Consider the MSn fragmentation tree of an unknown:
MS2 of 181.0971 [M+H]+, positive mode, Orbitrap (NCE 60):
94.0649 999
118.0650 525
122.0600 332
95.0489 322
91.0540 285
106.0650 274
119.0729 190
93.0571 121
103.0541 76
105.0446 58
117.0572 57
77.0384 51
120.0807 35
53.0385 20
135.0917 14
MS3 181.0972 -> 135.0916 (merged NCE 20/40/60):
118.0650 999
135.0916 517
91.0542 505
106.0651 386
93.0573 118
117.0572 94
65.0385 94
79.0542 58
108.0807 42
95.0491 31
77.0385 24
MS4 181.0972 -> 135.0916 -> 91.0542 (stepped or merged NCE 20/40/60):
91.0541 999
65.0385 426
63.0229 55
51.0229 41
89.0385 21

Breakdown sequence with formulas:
C9H13N2O2+ -(CH2O2)-> C8H11N2+ -(CH4N2)-> C7H7+
Which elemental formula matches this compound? C9H12N2O2. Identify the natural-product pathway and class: Amino acids and Peptides > Small peptides. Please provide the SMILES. Nc1ccc(CC(N)C(=O)O)cc1. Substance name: 4-Amino-L-Phenylalanine. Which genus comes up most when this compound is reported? Vigna.
